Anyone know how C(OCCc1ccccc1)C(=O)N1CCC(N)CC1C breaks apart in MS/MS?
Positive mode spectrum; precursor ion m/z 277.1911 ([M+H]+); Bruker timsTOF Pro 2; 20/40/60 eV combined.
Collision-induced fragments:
Big peaks:
105.0705 [C8H9+]
Mid-size peaks:
277.1920 [C16H25N2O2+], 77.0395 [C6H5+], 79.0550 [C6H7+], 103.0549 [C8H7+], 98.0968 [C6H12N+], 260.1653 [C16H22NO2+]
Small peaks:
232.1701 [C15H22NO+]
Ion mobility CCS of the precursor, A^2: 165.9
